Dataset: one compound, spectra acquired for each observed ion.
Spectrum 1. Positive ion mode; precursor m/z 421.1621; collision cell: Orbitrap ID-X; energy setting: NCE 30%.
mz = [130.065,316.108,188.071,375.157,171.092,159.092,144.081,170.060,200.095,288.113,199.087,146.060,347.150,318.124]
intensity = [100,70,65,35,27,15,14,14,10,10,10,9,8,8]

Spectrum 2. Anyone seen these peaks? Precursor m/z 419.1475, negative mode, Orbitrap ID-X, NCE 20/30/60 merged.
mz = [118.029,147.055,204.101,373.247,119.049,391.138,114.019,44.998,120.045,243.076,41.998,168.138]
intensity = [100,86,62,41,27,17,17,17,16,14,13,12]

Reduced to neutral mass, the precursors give 420.1548 from 421.1621 as [M+H]+, 420.1548 from 419.1475 as [M-H]-.
1. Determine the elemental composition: C21H20N6O4
2. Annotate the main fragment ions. from the [M+H]+ precursor, 375.157 C20H19N6O2+, 188.071 C11H10NO2+, 171.092 C11H11N2+, 159.092 C10H11N2+, 130.065 C9H8N+
3. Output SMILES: Cn1nnc(-c2ccc(OCC(=O)NC(Cc3c[nH]c4ccccc34)C(=O)O)cc2)n1
